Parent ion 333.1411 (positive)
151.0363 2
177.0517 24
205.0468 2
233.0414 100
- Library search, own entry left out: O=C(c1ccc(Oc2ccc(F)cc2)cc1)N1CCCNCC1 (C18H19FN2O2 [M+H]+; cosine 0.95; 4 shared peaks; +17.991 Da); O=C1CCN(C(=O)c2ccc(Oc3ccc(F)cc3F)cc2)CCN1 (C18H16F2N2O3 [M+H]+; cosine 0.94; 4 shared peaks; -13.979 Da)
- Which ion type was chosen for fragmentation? [M+H]+
- Which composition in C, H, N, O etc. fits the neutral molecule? C18H18F2N2O2
- Molecular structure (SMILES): C1CNCCCN1C(=O)c1ccc(Oc2ccc(F)cc2F)cc1
- Which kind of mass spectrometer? Bruker timsTOF Pro 2
- Collision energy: 40 eV
- Collision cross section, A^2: 184.7
